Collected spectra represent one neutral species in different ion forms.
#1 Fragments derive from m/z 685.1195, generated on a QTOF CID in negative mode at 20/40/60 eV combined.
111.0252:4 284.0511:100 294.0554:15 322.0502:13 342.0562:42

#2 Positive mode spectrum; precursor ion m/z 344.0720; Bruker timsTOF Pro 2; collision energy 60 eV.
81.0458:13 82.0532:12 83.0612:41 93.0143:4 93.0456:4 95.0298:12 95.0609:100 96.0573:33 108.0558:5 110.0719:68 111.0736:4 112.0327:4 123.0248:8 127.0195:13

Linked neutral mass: 343.0634 from 685.1195 as [2M-H]-, 343.0647 from 344.0720 as [M+H]+
formula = C13H14FN3O5S
fragments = from the [2M-H]- precursor, 322.0502 C13H12N3O5S-, 294.0554 C12H12N3O4S-, 284.0511 C11H11FN3O3S-, 111.0252 C6H4FO-
name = 2-(2-fluoro-4-{[(1-methyl-1H-pyrazol-5-yl)methyl]sulfamoyl}phenoxy)acetic acid
smiles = Cn1nccc1CNS(=O)(=O)c1ccc(OCC(=O)O)c(F)c1
